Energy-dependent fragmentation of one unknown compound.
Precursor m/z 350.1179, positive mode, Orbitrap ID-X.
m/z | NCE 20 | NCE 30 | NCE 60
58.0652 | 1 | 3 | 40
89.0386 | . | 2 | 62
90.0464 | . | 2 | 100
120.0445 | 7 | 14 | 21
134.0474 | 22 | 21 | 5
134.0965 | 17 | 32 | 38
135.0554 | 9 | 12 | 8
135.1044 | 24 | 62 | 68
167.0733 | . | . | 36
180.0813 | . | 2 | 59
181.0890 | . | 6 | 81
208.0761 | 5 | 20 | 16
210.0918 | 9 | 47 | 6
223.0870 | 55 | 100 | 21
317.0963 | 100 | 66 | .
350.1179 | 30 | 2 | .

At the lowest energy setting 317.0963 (C16H17N2O3S+) is the base peak; at the highest, 90.0464 (C7H6+) is.
- Adduct: [M+H]+
- Fragment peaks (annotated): 317.0963 C16H17N2O3S+; 135.1044 C9H13N+; 135.0554 C7H7N2O+; 134.0965 C9H12N+; 134.0474 C7H6N2O+; 120.0445 C7H6NO+; 90.0464 C7H6+; 89.0386 C7H5+
- What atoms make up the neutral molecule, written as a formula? C16H19N3O4S
- Ontology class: Benzenesulfonamides
- 2D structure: CN(C)Cc1ccc(S(=O)(=O)n2ccc(C=CC(=O)NO)c2)cc1
- Record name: Resminostat
